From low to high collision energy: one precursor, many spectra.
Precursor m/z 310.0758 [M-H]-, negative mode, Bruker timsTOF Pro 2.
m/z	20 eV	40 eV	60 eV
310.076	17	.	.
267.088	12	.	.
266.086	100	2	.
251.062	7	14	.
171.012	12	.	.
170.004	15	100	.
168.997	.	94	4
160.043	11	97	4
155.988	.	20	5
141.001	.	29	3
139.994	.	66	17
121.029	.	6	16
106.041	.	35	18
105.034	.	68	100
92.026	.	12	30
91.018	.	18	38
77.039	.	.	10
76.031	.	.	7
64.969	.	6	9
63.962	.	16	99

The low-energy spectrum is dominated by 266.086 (C13H16NO3S-), the high-energy spectrum by 105.034 (C7H5O-).
Formula	C14H17NO5S
Smiles	C=CCN(C1CC1)S(=O)(=O)c1ccc(C(=O)O)cc1OC
